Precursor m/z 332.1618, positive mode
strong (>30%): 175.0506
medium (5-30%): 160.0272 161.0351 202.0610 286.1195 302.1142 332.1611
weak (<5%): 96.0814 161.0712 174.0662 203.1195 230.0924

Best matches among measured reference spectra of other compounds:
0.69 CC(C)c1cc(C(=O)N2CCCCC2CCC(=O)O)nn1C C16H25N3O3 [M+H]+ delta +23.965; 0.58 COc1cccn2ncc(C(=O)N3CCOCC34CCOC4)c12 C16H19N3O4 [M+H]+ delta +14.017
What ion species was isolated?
[M+H]+
What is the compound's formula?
C17H21N3O4
Fragmentation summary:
302.1142 C15H16N3O4+; 286.1195 C15H16N3O3+; 175.0506 C9H7N2O2+; 161.0351 C8H5N2O2+; 160.0272 C8H4N2O2+
Structure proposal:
COc1cccn2ncc(C(=O)N3CC(C)(C)OC4COCC43)c12
Instrument:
Bruker timsTOF Pro 2
Collision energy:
40 eV
